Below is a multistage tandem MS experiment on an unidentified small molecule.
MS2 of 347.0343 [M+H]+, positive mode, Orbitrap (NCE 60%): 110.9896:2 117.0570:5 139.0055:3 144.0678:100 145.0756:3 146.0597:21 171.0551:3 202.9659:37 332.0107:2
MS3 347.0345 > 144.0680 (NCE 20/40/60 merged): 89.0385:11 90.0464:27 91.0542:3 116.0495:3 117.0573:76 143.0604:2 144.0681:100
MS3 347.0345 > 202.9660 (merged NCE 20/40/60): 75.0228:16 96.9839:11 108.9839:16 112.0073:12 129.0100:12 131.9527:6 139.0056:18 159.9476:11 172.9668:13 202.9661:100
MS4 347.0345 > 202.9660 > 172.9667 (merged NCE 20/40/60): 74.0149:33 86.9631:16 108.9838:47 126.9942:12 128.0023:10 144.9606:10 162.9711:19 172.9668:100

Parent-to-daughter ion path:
C17H13Cl2N2O2+ -(C8H5Cl2O2)-> C9H8N2+
C17H13Cl2N2O2+ -(C9H8N2)-> C8H5Cl2O2+
formula: C17H12Cl2N2O2
smiles: COc1c(Cl)cc(C(=O)Nc2cccc3ncccc23)cc1Cl
name: 3,5-dichloro-4-methoxy-N-(5-quinolinyl)benzamide
